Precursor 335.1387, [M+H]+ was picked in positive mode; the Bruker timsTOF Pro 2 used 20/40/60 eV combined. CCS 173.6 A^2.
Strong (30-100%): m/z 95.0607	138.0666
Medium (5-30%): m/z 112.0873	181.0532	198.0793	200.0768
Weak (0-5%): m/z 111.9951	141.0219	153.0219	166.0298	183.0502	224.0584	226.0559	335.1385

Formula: C15H19ClN6O
Smiles: c1(N2CCC(NC(=O)NCc3nccn3C)C2)ncccc1Cl
